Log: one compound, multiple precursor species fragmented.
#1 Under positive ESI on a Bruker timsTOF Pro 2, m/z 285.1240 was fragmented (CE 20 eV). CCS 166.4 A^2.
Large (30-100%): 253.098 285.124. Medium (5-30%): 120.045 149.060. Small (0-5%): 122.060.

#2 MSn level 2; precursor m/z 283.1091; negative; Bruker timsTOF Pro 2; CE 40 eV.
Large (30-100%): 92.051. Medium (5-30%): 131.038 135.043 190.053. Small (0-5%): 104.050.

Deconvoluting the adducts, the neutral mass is 284.1167 from 285.1240 as [M+H]+; 284.1164 from 283.1091 as [M-H]-.
Question: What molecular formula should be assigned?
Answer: C16H16N2O3
Question: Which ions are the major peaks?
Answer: from the [M+H]+ precursor, 253.098 C15H13N2O2+; 149.060 C9H9O2+; 120.045 C7H6NO+
Question: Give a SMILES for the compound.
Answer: COC(=O)c1cccc(CNC(=O)c2cccnc2C)c1
